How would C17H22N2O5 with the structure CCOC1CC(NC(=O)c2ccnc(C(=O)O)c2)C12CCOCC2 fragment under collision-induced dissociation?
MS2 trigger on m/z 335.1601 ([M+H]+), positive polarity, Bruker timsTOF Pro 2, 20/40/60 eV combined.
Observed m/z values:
#m/z;RelativeIntensity
335.1608;59
289.1192;100
271.1081;15
245.1296;17
243.1135;13
215.1187;16
174.0920;13
167.0453;23
150.0212;21
149.0354;23
147.0559;14
123.0809;55
121.0654;21
106.0292;14
105.0703;43
95.0863;14
93.0703;30
91.0544;15
78.0343;19
77.0392;21
Ion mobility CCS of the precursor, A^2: 186.8
